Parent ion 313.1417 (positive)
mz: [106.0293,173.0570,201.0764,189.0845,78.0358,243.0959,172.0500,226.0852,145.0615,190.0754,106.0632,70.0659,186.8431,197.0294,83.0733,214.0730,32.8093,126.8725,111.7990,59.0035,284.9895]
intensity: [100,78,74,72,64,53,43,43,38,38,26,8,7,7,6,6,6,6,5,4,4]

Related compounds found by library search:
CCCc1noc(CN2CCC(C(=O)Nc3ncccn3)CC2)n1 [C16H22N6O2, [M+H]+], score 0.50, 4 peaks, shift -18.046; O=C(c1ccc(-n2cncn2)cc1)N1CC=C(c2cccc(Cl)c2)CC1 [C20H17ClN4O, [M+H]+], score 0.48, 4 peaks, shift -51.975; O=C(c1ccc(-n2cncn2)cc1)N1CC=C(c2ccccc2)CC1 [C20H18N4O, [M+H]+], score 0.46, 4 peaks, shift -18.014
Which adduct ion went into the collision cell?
[M+H]+
Which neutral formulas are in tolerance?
C15H16N6O2 (+3.0 ppm), C11H21FN2O7 (+3.7 ppm), C9H18F2N6O4 (-4.3 ppm); 42 CHNOPSFCl formulas within 10 ppm
Molecular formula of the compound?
C15H16N6O2
Formula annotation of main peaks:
214.0730 C10H8N5O+; 201.0764 C10H9N4O+; 172.0500 C9H6N3O+; 106.0293 C6H4NO+; 78.0358 C5H4N+
Anyone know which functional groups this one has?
amide, pyridine, pyrazole
Output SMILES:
n1ccc(C(=O)Nc2cnn(Cc3noc(CCC)n3)c2)cc1
MS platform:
Bruker timsTOF Pro 2
Energy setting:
40 eV
Collision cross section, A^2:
266.4
